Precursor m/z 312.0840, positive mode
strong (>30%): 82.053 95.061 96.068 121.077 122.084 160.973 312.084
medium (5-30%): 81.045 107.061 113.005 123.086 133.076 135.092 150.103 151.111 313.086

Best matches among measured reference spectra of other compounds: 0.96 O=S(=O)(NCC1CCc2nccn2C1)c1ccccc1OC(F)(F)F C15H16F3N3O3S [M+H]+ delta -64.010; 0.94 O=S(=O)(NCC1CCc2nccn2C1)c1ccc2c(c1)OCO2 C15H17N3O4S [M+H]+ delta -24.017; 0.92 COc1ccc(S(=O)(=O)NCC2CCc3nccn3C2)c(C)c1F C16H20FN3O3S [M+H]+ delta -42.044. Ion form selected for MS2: [M+H]+. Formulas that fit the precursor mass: C13H17N3O2S2 (+1.6 ppm), C18H14FNOS (-4.1 ppm), C21H10FNO (+6.7 ppm); 58 CHNOPSFCl formulas within 10 ppm. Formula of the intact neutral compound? C13H17N3O2S2. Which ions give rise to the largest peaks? 160.973 C5H5O2S2+, 135.092 C8H11N2+, 122.084 C7H10N2+, 121.077 C7H9N2+, 96.068 C5H8N2+, 95.061 C5H7N2+, 82.053 C4H6N2+, 81.045 C4H5N2+. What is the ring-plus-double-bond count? 7. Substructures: sulfonamide; thiophene; imidazole. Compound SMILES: O=S(=O)(NCC1CCc2nccn2C1)c1ccc(C)s1. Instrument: Bruker timsTOF Pro 2. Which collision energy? 40 eV. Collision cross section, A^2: 167.8.
